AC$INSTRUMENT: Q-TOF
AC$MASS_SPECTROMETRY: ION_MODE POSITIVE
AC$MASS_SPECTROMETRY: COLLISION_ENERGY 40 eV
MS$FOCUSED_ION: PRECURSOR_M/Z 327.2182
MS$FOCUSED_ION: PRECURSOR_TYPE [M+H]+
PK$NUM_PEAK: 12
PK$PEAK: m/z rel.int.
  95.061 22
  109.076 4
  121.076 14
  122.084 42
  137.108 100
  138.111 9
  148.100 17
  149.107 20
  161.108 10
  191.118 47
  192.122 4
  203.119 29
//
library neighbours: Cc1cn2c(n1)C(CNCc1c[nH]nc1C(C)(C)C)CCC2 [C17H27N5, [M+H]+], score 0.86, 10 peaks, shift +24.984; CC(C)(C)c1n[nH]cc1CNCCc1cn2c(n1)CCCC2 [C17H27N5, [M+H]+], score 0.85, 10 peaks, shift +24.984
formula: C19H26N4O
groups: amide, aniline nitrogen, benzene ring, pyrazole
smiles: CC(=O)N1CCCc2cc(NCc3c[nH]nc3C(C)(C)C)ccc21
